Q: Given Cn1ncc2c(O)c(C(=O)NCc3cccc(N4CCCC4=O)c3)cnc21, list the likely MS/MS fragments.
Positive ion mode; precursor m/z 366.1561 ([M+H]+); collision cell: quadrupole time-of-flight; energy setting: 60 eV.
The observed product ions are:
MZ, intensity, label
79.054, 81, C6H7+
91.054, 459, C7H7+
105.070, 137, 
108.056, 84, C5H6N3+
117.057, 116, C8H7N+
118.065, 417, C8H8N+
119.073, 308, C8H9N+
128.062, 84, C10H8+
129.070, 195, C10H9+
130.065, 251, C9H8N+
131.074, 307, C9H9N+
132.080, 156, C9H10N+
144.081, 98, C10H10N+
146.097, 689, C10H12N+
174.091, 1000, C11H12NO+
176.046, 275, C8H6N3O2+
CCS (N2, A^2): 180.8
